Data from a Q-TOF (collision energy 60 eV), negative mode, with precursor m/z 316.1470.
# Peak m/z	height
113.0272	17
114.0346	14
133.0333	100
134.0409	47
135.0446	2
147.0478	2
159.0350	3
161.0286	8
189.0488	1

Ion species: [M-H]-. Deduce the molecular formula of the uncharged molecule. C17H20FN3O2. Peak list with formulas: 161.0286 C9H4FNO-; 134.0409 C8H5FN-; 133.0333 C8H4FN-; 114.0346 C8H4N-; 113.0272 C8H3N-. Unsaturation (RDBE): 9. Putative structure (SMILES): CCCN1CCCN(C(=O)c2cc3c(F)cccc3[nH]2)CC1=O.
